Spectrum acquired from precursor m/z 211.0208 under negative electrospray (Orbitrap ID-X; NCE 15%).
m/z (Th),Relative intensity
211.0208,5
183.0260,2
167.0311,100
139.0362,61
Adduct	[M-H]-
Neutral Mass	212.0285
Formula	C10H6F2O3
Smiles	Cc1c(C(=O)O)oc2c(F)cc(F)cc12
